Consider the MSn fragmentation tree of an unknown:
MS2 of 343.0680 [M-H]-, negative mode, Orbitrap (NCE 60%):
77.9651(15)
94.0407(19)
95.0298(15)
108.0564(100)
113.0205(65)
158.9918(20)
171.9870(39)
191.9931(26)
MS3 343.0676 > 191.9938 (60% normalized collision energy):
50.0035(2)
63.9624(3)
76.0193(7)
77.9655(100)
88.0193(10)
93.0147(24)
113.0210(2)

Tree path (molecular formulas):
C13H13F2N4O3S- -(C7H9N3O)-> C6H4F2NO2S-
1. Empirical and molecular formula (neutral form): C13H14F2N4O3S
2. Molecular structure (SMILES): c1(C2CCC(CNS(=O)(=O)c3ccc(F)cc3F)O2)ncn[nH]1
